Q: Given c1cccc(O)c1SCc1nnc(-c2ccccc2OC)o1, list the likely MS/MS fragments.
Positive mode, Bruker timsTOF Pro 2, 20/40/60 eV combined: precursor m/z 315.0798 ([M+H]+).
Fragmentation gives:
77.039:126 92.027:30 135.045:999 137.007:28 164.017:25 189.067:48 190.075:529 315.081:340
CCS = 165.9
